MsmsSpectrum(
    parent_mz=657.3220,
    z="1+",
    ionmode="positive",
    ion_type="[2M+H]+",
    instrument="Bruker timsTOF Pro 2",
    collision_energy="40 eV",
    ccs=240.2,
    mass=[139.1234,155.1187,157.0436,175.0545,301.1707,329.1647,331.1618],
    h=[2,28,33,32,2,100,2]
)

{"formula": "C14H24N4O3S", "fragments": "157.0436 C6H9N2OS+; 155.1187 C8H15N2O+", "name": "1,3,5,6-tetramethyl-4-{[1-(propan-2-yl)-1H-imidazol-4-yl]sulfonyl}piperazin-2-one", "smiles": "CN1C(=O)C(C)N(S(=O)(=O)c2cn(C(C)C)cn2)C(C)C1C"}
